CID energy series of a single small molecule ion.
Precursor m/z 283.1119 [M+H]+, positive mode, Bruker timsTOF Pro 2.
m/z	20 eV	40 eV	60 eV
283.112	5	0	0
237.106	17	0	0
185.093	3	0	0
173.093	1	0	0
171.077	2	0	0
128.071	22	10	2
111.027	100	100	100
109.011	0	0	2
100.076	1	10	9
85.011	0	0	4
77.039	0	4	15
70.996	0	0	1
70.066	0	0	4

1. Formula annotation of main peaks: 237.106 C12H17N2OS+, 128.071 C6H10NO2+, 111.027 C6H7S+, 100.076 C5H10NO+
2. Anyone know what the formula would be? C13H18N2O3S
3. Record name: (2R)-1-({[(3-methylthiophen-2-yl)methyl]carbamoyl}methyl)pyrrolidine-2-carboxylic acid
4. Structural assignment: Cc1ccsc1CNC(=O)CN1CCCC1C(=O)O
